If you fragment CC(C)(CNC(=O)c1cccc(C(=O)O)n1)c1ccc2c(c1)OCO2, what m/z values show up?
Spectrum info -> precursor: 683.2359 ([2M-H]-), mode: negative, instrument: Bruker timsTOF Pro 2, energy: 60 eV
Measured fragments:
147.057 51 C8H7N2O-
149.061 999 C9H9O2-
163.077 58 C10H11O2-
297.125 77 C17H17N2O3-
341.114 28 C18H17N2O5-
CCS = 248.7
